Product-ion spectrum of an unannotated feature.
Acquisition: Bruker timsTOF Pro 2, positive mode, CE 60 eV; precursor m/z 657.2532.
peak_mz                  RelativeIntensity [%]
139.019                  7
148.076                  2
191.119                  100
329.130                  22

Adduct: [2M+H]+
Neutral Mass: 328.1223
Precursor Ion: C36H35F2N4O6+
Fragments: 329.130 C18H18FN2O3+, 139.019 C7H4FO2+
Formula: C18H17FN2O3
Rdbe: 11
Groups: amide, phenol, benzene ring, pyridine, piperidine, aryl fluoride
Smiles: O=C(c1ccc(F)cc1O)N1CC2CC(C1)c1cccc(=O)n1C2
